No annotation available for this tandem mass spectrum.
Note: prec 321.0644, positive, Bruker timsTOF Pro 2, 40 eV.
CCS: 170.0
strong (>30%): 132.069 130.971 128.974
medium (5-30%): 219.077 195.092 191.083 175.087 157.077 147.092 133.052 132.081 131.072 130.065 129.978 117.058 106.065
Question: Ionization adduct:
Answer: [M+H]+
Question: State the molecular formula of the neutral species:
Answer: C15H13ClN2O4
Question: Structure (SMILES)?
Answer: c1(C)c(NC(=O)c2ccc(Cl)o2)cccc1N1CCOC1=O
